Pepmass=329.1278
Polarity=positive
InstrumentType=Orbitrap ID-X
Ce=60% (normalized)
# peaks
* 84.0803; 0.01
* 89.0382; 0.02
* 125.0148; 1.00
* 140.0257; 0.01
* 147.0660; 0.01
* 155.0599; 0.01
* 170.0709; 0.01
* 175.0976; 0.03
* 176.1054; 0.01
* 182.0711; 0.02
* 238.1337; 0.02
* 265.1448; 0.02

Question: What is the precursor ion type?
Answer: [M+H]+
Question: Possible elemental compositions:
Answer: C16H17ClN6 (+0.6 ppm), C21H16N2O2 (-2.0 ppm), C14H16N8S (-4.1 ppm), C8H15F3N8O3 (-4.3 ppm); 30 CHNOPSFCl formulas within 5 ppm
Question: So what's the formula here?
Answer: C16H17ClN6
Question: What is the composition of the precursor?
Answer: C16H18ClN6+
Question: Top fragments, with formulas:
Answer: 125.0148 C7H6Cl+
Question: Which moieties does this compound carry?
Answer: benzene ring, piperidine, pyrimidine, aryl chloride
Question: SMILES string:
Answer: Clc1ccccc1Cn1nnc2c(N3CCCCC3)ncnc21
